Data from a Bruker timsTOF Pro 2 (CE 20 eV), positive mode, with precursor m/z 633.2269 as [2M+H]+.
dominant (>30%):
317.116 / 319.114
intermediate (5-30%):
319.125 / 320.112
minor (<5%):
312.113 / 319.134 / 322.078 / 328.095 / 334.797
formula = C16H17ClN4O
fragments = 317.116 C16H18ClN4O+
rdbe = 10
